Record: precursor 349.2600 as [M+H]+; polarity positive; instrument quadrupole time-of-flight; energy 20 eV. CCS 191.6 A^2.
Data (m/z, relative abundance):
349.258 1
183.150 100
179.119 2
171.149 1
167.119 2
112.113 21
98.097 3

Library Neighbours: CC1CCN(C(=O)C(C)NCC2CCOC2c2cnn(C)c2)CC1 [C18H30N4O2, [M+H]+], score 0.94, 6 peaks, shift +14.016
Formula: C19H32N4O2
Groups: amide; secondary amine; piperidine; pyrazole
Smiles: CCn1cc(C2OCCC2CNC(C)C(=O)N2CCC(C)CC2)cn1
Name: 2-({[2-(1-ethyl-1H-pyrazol-4-yl)oxolan-3-yl]methyl}amino)-1-(4-methylpiperidin-1-yl)propan-1-one
